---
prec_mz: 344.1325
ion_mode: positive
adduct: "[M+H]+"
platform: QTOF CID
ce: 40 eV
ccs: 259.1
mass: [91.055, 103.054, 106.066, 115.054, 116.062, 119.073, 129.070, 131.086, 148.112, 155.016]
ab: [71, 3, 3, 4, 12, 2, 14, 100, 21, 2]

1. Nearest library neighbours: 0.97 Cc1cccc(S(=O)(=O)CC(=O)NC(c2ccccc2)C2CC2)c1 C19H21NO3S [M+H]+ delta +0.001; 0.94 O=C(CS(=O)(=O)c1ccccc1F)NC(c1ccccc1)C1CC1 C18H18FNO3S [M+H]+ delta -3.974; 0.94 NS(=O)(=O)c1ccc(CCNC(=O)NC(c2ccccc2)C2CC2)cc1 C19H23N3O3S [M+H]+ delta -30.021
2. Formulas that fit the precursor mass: C14H24F3NOS2 (+0.2 ppm), C10H23FN5O3PS (+2.6 ppm), C19H21NO3S (+2.9 ppm), C12H21F3N3O3P (-5.9 ppm); 60 CHNOPSFCl formulas within 10 ppm
3. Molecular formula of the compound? C19H21NO3S
4. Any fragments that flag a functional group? 91.055 = benzyl/tropylium
5. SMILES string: Cc1ccccc1S(=O)(=O)CC(=O)NC(c1ccccc1)C1CC1
